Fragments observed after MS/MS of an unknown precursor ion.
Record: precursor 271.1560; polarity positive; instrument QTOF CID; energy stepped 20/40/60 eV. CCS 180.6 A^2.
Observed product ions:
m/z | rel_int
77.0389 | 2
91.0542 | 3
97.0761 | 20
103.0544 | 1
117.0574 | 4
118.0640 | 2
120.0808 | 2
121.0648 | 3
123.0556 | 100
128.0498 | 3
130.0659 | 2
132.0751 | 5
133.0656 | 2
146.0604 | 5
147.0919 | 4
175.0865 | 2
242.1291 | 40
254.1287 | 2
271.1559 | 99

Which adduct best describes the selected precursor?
[M+H]+
Which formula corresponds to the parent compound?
C15H18N4O
Name:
1,3-dimethyl-N-(1,2,3,4-tetrahydroisoquinolin-7-yl)-1H-pyrazole-5-carboxamide
Putative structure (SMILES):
Cc1cc(C(=O)Nc2ccc3c(c2)CNCC3)n(C)n1
